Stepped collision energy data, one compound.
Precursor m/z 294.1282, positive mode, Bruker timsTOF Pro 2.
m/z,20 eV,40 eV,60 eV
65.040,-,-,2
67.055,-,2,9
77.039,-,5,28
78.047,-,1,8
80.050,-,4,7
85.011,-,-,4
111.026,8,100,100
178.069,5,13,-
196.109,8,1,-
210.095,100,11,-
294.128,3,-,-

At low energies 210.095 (C11H16NOS+) dominates the spectrum; 111.026 (C6H7S+) does so at high energies.
- What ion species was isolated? [M+H]+
- Chemical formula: C14H19N3O2S
- Proposed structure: C1C(OC)CC(c2nc(C)no2)N1CCc1cccs1
- Name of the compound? 5-[(2R,4R)-4-methoxy-1-[2-(thiophen-2-yl)ethyl]pyrrolidin-2-yl]-3-methyl-1,2,4-oxadiazole
